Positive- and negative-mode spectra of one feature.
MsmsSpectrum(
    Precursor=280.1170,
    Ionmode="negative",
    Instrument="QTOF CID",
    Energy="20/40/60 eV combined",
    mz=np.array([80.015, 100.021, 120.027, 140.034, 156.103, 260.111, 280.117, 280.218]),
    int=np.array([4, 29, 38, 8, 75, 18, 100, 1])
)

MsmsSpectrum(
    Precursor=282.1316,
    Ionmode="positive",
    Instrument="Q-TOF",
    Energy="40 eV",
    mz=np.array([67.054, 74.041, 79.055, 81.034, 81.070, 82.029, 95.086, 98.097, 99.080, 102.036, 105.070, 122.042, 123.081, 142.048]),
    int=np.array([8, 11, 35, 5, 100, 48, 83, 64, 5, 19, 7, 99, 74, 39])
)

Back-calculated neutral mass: 281.1243 from 280.1170 as [M-H]-, 281.1243 from 282.1316 as [M+H]+.
Molecular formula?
C12H18F3NO3
Fragment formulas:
from the [M-H]- precursor, 260.111 C12H16F2NO3-; 156.103 C8H14NO2-; 140.034 C4H5F3NO-; 120.027 C4H4F2NO-; 100.021 C4H3FNO-
Report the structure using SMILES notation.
O=C(O)CC1(NC(=O)CCC(F)(F)F)CCCCC1
